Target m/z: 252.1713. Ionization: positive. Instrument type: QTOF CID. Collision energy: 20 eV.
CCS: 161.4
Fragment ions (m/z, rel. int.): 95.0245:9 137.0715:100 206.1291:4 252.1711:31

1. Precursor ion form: [M+H]+
2. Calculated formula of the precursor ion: C13H22N3O2+
3. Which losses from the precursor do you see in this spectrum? C2H6O (ethanol) to 206.1291
4. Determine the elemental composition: C13H21N3O2
5. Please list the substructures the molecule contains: amide, pyrazole
6. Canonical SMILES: CCOC1(C)CN(C(=O)c2ccn(C(C)C)n2)C1
